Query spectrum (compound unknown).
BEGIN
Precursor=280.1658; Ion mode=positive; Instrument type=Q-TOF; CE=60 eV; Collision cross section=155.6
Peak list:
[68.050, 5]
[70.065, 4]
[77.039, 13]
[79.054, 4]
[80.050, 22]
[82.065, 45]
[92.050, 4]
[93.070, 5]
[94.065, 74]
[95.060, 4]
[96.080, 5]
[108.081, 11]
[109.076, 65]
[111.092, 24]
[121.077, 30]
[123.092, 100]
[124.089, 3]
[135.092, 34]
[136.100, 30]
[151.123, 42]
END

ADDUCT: [M+H]+
NEUTRAL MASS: 279.1583
PRECURSOR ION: C14H22N3O3+
FRAGMENTS: 151.123 C9H15N2+, 123.092 C7H11N2+, 109.076 C6H9N2+, 94.065 C6H8N+, 82.065 C5H8N+
FORMULA: C14H21N3O3
RDBE: 6
GROUPS: carboxylic acid; amide; pyrazole
SMILES: Cc1nn(C)c(C)c1CC(C)NC(=O)C1CC1C(=O)O
